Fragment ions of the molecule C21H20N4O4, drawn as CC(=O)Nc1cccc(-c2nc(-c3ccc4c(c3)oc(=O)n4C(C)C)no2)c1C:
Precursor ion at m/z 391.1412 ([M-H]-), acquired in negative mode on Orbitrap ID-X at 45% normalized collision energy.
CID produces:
41.998 14 CNO-
145.041 7
147.057 100
187.051 16 C10H7N2O2-
189.068 7
263.070 6
290.058 7 C16H8N3O3-
306.077 33
330.078 10
333.064 29 C17H9N4O4-
348.088 6 C18H12N4O4-
361.095 15 C19H13N4O4-
